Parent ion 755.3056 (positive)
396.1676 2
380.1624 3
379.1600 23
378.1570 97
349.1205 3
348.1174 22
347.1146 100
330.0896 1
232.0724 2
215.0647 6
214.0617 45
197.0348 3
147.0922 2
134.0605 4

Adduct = [2M+H]+
Formula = C20H19N5O3
Rdbe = 14
Smiles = c1ccc(-n2nc(C(=O)Nc3cc(C(=O)NC)ccc3C)cc2C(N)=O)cc1
Instrument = Bruker timsTOF Pro 2
Collision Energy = stepped 20/40/60 eV
Ccs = 266.9
